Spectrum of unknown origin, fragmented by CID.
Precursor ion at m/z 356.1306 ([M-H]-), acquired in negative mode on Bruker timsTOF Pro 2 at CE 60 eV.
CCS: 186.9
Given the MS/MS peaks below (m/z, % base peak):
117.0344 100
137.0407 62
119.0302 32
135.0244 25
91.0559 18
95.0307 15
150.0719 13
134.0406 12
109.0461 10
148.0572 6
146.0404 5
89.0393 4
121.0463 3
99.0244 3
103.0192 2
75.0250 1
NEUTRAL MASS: 357.1376
PRECURSOR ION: C20H19FNO4-
FORMULA: C20H20FNO4
SMILES: Fc1ccc(C2CN(C(=O)Cc3ccc(C(=O)O)cc3)CC(C)O2)cc1
